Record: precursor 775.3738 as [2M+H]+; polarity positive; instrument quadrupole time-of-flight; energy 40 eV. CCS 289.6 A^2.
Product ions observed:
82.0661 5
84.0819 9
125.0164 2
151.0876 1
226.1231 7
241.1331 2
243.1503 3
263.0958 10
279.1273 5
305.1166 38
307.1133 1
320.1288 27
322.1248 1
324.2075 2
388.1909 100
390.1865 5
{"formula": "C20H26ClN5O", "fragments": "305.1166 C15H18ClN4O+, 84.0819 C5H10N+, 82.0661 C5H8N+", "diagnostic_ions": "125.0164 = chlorobenzyl, 84.0819 = tetrahydropyridinium (piperidine type)", "groups": "amide, secondary amine, benzene ring, piperidine, aryl chloride", "smiles": "c1cccc(Cl)c1CN(C(=O)c1cn(C2CCNCC2)nn1)C1CCCC1"}
